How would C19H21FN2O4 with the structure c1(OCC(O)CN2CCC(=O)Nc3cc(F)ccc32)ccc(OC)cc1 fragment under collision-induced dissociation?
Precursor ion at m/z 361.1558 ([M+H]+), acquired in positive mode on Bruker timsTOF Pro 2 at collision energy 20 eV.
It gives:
(153.084 11) "C8H10FN2+";(163.076 18);(178.091 20) "C10H11FN2+";(193.078 25) "C10H10FN2O+";(195.094 23) "C10H12FN2O+";
(237.104 16) "C12H14FN2O2+";(319.146 93) "C17H20FN2O3+";(361.157 100) "C19H22FN2O4+"
CCS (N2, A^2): 183.8
